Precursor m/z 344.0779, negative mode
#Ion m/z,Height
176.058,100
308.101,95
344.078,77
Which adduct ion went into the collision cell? [M+Cl]-
Neutral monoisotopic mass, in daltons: 309.1073
Possible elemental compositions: C13H19N5S2 (+1.0 ppm), C12H21ClFN3OS (+2.3 ppm), C12H15N5O5 (+3.8 ppm), C12H15F4N3O2 (-5.0 ppm); 20 CHNOPSFCl formulas within 5 ppm
Neutral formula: C12H15N5O5
What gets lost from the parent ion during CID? ClH (hydrogen chloride) to 308.101
Molecule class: Pyrrolopyrimidine nucleosides and nucleotides
Natural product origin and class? Carbohydrates > Nucleosides
Inferred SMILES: NC(=O)c1cn(C2OC(CO)C(O)C2O)c2ncnc(N)c12
Record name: sangivamycin
Primary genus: Streptomyces
MS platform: Orbitrap ID-X
Collision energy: 20% (normalized)
